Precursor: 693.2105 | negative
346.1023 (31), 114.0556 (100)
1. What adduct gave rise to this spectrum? [2M-H]-
2. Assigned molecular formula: C14H16F3N3O4
3. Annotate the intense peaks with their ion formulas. 346.1023 C14H15F3N3O4-, 114.0556 C5H8NO2-
4. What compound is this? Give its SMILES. O=C(O)C1CCN(C(=O)NCc2cccc(OCC(F)(F)F)n2)C1
5. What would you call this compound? 1-({[6-(2,2,2-trifluoroethoxy)pyridin-2-yl]methyl}carbamoyl)pyrrolidine-3-carboxylic acid
6. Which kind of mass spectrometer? Bruker timsTOF Pro 2
7. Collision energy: 40 eV
8. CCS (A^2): 260.7
